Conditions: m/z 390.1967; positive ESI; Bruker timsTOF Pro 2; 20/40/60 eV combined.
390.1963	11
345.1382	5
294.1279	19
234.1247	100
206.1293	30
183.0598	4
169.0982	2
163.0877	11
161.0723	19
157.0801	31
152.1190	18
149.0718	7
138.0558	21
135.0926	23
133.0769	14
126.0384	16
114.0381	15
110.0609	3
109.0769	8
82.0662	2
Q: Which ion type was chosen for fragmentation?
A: [M+H]+
Q: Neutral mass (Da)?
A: 389.1885
Q: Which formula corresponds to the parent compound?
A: C19H27N5O2S
Q: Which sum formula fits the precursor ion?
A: C19H28N5O2S+
Q: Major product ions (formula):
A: 234.1247 C12H16N3O2+; 206.1293 C11H16N3O+; 157.0801 C7H13N2S+
Q: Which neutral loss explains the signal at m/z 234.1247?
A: C7H12N2S
Q: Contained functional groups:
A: amide; lactam; pyrazole; thiazole
Q: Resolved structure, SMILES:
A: CCN1C(=O)CC(C(=O)N(C)CCc2ncc(C)s2)C1c1cnn(C)c1C
